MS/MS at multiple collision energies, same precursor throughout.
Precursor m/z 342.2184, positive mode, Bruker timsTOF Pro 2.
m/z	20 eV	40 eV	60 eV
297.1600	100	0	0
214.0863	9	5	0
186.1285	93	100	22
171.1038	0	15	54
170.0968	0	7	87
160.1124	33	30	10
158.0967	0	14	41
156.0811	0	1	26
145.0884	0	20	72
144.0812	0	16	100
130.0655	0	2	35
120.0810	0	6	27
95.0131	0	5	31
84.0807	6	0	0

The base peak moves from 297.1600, C18H21N2O2+, at the lowest energy to 144.0812, C10H10N+, at the highest.
- The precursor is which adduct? [M+H]+
- Note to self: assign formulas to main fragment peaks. 297.1600 C18H21N2O2+, 186.1285 C13H16N+, 171.1038 C12H13N+, 170.0968 C12H12N+, 160.1124 C11H14N+, 158.0967 C11H12N+, 156.0811 C11H10N+, 145.0884 C10H11N+
- Formula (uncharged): C20H27N3O2
- Inferred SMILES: Cc1ccc(NC2CCN(C(=O)c3ccoc3)CC2)c(CN(C)C)c1
